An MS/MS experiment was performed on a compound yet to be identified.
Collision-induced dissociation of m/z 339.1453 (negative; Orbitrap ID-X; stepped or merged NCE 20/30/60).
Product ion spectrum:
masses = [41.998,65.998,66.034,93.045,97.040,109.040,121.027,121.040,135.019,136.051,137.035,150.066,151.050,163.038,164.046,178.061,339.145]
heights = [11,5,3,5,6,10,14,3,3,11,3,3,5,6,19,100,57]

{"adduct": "[M-H]-", "formula": "C18H20N4O3", "name": "2-{3,6-DIMETHYL-4-OXO-4H,5H-[1,2]OXAZOLO[5,4-D]PYRIMIDIN-5-YL}-N-[2-(4-METHYLPHENYL)ETHYL]ACETAMIDE", "smiles": "c12nc(C)n(CC(=O)NCCc3ccc(C)cc3)c(=O)c1c(C)no2"}
